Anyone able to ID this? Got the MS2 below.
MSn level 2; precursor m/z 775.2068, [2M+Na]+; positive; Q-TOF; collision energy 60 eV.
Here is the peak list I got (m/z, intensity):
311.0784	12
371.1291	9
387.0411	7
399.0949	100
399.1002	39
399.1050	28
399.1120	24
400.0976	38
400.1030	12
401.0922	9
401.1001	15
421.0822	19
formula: C18H20N2O5S
groups: carboxylic acid; amide; benzene ring; morpholine; thiazole
smiles: s1cc(CC(=O)N2CCOC(C(=O)O)C2)nc1-c1ccc(OCC)cc1
